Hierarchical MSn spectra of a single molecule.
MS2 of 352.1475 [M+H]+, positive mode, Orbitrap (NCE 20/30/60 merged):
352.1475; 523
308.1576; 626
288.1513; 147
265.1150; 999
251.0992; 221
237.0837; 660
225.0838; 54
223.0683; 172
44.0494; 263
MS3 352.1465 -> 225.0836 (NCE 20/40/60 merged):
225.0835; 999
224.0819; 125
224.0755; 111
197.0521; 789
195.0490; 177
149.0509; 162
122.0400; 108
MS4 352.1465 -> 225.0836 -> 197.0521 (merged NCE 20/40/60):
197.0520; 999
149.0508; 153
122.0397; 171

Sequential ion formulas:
C17H20F2N3O3+ -(C6H9NO2)-> C11H11F2N2O+ -(C2H4)-> C9H7F2N2O+
1. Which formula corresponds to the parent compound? C17H19F2N3O3
2. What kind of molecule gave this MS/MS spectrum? Organoheterocyclic compounds > Quinolines and derivatives > Quinoline carboxylic acids
3. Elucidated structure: CCn1cc(C(=O)O)c(=O)c2cc(F)c(N3CCNC(C)C3)c(F)c21
4. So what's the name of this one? lomefloxacin
